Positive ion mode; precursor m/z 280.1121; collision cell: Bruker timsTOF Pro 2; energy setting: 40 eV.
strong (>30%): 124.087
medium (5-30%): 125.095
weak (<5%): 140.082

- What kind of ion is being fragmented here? [M+H]+
- Which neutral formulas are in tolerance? C13H17N3O2S (+2.4 ppm), C8H12F3N7O (-2.6 ppm), C15H18ClNO2 (+7.9 ppm), C6H17F3N5O2P (-8.5 ppm), C10H21N3O2S2 (-9.7 ppm); 24 CHNOPSFCl formulas within 10 ppm
- Give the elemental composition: C13H17N3O2S
- Note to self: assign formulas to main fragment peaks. 124.087 C6H10N3+
- Which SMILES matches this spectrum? CCc1nnc(CS(=O)(=O)c2ccc(C)cc2)n1C
- Which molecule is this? 3-ethyl-4-methyl-5-[(4-methylbenzenesulfonyl)methyl]-4H-1,2,4-triazole
